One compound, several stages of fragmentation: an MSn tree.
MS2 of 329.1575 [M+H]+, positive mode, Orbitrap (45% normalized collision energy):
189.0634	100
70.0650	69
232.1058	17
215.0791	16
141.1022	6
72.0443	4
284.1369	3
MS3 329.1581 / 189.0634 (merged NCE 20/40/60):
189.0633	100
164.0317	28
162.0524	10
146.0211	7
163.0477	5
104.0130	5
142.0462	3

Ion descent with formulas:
C15H20F3N4O+, minus C7H12N2O gives C8H8F3N2+
formula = C15H19F3N4O
name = 3-{4-[5-(trifluoromethyl)pyridin-2-yl]piperazin-1-yl}piperidin-2-one
smiles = O=C1NCCCC1N1CCN(c2ccc(C(F)(F)F)cn2)CC1
